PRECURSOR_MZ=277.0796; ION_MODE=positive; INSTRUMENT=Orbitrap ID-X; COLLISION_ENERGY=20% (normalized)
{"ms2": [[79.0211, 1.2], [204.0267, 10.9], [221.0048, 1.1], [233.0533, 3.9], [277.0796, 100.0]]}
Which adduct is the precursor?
[M+H]+
So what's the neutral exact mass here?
276.0722
What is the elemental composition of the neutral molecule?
C11H11F3N2O3
Key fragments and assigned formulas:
233.0533 C9H8F3N2O2+, 204.0267 C8H5F3NO2+
Structural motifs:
amide, alcohol, pyridine, trifluoromethyl
Identify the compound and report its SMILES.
O=C(c1ccnc(OCC(F)(F)F)c1)N1CC(O)C1
